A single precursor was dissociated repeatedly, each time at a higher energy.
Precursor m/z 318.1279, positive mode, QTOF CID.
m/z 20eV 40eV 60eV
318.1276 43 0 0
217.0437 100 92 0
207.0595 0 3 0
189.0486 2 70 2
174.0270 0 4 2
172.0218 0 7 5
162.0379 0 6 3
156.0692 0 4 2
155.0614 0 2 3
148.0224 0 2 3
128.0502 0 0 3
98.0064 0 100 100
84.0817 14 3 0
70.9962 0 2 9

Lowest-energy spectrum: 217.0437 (C11H9N2OS+) on top. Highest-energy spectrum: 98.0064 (C4H4NS+) on top.
ADDUCT	[M+H]+
FRAGMENTS	217.0437 C11H9N2OS+, 189.0486 C10H9N2S+, 98.0064 C4H4NS+, 84.0817 C5H10N+
FORMULA	C16H19N3O2S
SMILES	O=C(c1cccc(NCc2cnsc2)c1)N1CCCC(O)C1
